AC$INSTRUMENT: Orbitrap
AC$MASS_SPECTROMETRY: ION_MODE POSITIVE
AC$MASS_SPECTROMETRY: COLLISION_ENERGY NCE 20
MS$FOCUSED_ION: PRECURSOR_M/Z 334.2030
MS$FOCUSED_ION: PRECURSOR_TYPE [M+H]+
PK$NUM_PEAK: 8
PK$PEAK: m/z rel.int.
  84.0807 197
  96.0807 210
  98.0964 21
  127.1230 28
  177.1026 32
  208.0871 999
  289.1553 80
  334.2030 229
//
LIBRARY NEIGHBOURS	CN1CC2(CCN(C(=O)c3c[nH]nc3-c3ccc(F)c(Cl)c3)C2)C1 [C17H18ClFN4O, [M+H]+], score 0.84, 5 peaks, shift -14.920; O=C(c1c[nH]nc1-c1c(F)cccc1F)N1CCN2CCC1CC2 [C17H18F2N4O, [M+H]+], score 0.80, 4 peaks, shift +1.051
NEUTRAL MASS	333.1953
CANDIDATE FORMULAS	C20H23N5 (+1.1 ppm), C12H24F5N5 (+1.6 ppm), C17H24FN5O (-2.3 ppm), C19H28ClN3 (-4.4 ppm); 9 CHNOPSFCl formulas within 5 ppm
FORMULA	C20H23N5
GROUPS	tertiary amine; benzene ring; pyridine; pyrrolidine; pyrimidine
SMILES	n1cccc(-c2nc(N(C)CC3CCN(C)C3)c3ccccc3n2)c1
